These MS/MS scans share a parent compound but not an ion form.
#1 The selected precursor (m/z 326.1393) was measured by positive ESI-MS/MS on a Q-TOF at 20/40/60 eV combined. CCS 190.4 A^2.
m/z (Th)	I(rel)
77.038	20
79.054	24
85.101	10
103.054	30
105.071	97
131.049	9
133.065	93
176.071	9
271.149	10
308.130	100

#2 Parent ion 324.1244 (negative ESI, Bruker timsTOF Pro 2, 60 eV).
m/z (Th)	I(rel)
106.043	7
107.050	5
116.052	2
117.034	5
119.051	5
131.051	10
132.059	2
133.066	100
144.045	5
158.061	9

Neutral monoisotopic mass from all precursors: 325.1320 from 326.1393 as [M+H]+, 325.1317 from 324.1244 as [M-H]-.
{"formula": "C19H19NO4", "fragments": "from the [M+H]+ precursor, 308.130 C19H18NO3+, 133.065 C9H9O+, 105.071 C8H9+, 103.054 C8H7+, 79.054 C6H7+", "smiles": "O=C(O)c1cccc(CCNC(=O)C2COc3ccccc3C2)c1", "name": "3-{2-[(3,4-dihydro-2H-1-benzopyran-3-yl)formamido]ethyl}benzoic acid"}
